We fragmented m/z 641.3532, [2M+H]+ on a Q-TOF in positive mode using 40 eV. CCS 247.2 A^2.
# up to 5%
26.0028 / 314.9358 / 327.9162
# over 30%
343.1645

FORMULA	C17H24N2O4
FRAGMENTS	26.0028 CN+
SMILES	O=C(NCCCC1CCCCO1)NCc1ccc2c(c1)OCO2
